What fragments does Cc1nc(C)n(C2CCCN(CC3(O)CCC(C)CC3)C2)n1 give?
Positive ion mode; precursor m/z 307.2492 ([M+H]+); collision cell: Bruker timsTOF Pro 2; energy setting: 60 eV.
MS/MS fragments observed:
# +++ [>30%]
67.054 [C5H7+] 81.070 [C6H9+] 84.081 [C5H10N+] 96.081 [C6H10N+] 109.101 [C8H13+] 114.092 [C6H12NO+]
# ++ [5-30%]
79.054 [C6H7+] 82.065 [C5H8N+] 98.097 [C6H12N+] 150.129 [C10H16N+] 192.175 [C13H22N+] 210.186 [C13H24NO+]
CCS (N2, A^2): 173.9
